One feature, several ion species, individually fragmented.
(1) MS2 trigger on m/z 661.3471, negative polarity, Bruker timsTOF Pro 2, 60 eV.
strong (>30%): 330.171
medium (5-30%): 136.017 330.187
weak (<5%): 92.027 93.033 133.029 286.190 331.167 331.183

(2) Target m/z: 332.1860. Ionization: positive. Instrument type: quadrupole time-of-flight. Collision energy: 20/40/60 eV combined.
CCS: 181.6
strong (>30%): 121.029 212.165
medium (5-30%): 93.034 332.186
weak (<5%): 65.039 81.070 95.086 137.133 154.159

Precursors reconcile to 331.1772 from 661.3471 as [2M-H]-; 331.1787 from 332.1860 as [M+H]+.
What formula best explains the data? C19H25NO4. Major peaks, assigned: from the [M+H]+ precursor, 212.165 C12H22NO2+; 121.029 C7H5O2+; 95.086 C7H11+; 93.034 C6H5O+. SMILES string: c1(C(=O)OCC(=O)N2CC3(C)CC2CC(C)(C)C3)ccc(O)cc1.
